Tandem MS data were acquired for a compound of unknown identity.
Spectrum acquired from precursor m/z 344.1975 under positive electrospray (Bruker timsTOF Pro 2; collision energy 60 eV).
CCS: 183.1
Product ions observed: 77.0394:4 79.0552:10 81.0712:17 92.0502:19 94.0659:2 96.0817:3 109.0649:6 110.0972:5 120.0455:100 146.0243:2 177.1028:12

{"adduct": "[M+H]+", "neutral_mass": "343.1896", "diagnostic_ions": "77.0394 = phenyl", "formula": "C19H25N3O3", "rdbe": "9", "groups": "amide, secondary amine, benzene ring, piperidine, morpholine", "smiles": "O=C(Nc1ccc(C(=O)N2CCOCC2)cc1)C1CC12CCNCC2"}
